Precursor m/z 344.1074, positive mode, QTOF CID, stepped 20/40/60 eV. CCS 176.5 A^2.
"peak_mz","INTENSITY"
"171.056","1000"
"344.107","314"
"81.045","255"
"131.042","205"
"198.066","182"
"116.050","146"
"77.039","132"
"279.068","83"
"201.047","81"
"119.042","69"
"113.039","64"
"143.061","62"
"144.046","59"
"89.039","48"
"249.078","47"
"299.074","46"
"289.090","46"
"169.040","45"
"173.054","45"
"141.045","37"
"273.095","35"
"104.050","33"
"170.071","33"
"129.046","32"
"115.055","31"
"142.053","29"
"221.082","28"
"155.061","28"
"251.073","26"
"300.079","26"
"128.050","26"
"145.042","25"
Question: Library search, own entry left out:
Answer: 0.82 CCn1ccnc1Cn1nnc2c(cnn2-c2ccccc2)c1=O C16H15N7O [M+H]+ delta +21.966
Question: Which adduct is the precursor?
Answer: [M+H]+
Question: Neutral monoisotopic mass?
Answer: 343.0993
Question: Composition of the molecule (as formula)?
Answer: C15H11F2N7O
Question: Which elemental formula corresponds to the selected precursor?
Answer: C15H12F2N7O+
Question: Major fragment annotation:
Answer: 131.042 C5H5F2N2+; 81.045 C4H5N2+; 77.039 C6H5+
Question: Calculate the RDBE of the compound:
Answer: 13
Question: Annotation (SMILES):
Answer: O=c1c2cnn(-c3ccccc3)c2nnn1Cc1nccn1C(F)F
Question: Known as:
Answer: 3-{[1-(difluoromethyl)-1H-imidazol-2-yl]methyl}-7-phenyl-3H,4H,7H-pyrazolo[3,4-d][1,2,3]triazin-4-one
